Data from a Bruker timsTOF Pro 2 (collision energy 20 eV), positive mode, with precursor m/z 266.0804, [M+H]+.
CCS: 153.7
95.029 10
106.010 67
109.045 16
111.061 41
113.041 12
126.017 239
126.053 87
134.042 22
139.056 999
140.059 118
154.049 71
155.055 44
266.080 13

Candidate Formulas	C11H11F4NO2 (+2.0 ppm), C10H16ClNO5 (+5.4 ppm), C9H17ClN3O2P (-5.9 ppm); 25 CHNOPSFCl formulas within 10 ppm
Formula	C11H11F4NO2
Fragments	155.055 C5H8F3NO+; 154.049 C5H7F3NO+; 139.056 C8H8FO+; 126.053 C4H7F3N+; 126.017 C3H3F3NO+; 111.061 C7H8F+; 106.010 C3H2F2NO+
Smiles	CC(Oc1cccc(F)c1)C(=O)NCC(F)(F)F
Name	2-(3-fluorophenoxy)-N-(2,2,2-trifluoroethyl)propanamide
